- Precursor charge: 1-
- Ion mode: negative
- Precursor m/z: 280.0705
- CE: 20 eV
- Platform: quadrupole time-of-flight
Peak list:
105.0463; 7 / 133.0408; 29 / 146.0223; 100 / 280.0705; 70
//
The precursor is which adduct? [M-H]-
Formulas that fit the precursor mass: C13H10F3N3O (+0.6 ppm), C7H15ClF3N3O3 (+8.4 ppm), C6H15F3N3O4P (+9.1 ppm); 31 CHNOPSFCl formulas within 10 ppm
What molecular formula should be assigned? C13H10F3N3O
Annotation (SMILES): n1ccccc1CNC(=O)c1ccc(C(F)(F)F)nc1
Chemical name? N-[(pyridin-2-yl)methyl]-6-(trifluoromethyl)pyridine-3-carboxamide
